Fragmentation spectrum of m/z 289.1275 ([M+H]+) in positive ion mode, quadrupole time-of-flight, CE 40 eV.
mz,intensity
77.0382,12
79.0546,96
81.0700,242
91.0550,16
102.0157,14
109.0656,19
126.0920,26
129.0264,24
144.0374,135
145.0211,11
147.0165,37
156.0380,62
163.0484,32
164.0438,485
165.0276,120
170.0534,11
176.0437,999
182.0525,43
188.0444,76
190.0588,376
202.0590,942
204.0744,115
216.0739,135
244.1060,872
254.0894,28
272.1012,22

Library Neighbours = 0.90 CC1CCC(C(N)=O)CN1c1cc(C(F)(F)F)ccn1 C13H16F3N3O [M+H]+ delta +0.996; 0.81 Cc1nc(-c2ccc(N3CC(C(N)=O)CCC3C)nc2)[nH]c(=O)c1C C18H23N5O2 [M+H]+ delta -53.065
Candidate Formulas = C8H21ClN4O5 (+0.6 ppm), C12H15F3N4O (+1.5 ppm), C10H20N6S2 (+3.9 ppm); 29 CHNOPSFCl formulas within 10 ppm
Formula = C12H15F3N4O
Fragments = 244.1060 C11H13F3N3+, 202.0590 C8H7F3N3+, 176.0437 C6H5F3N3+
Smiles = NC(=O)C1CCC(C)N(c2nccc(C(F)(F)F)n2)C1
Name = 6-methyl-1-[4-(trifluoromethyl)pyrimidin-2-yl]piperidine-3-carboxamide
